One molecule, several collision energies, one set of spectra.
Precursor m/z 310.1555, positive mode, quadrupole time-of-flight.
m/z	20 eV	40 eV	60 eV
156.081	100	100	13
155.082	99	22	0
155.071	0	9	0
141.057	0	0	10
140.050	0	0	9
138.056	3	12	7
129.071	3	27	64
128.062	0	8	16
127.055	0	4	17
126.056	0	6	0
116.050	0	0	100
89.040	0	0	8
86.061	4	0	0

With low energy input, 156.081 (C11H10N+) is the prominent product ion; with high energy input, 116.050 (C8H6N+) is.
The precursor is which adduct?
[M+H]+
Formula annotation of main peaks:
156.081 C11H10N+, 155.082 C7H11N2O2+, 138.056 C7H8NO2+, 129.071 C10H9+, 128.062 C10H8+, 127.055 C10H7+, 116.050 C8H6N+
Neutral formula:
C18H19N3O2
Compound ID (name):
5-[({4H,6H,7H-pyrano[3,4-d][1,2]oxazol-3-yl}methyl)amino]-5,6,7,8-tetrahydronaphthalene-2-carbonitrile
Structure, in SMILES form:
N#Cc1ccc2c(c1)CCCC2NCc1noc2c1COCC2
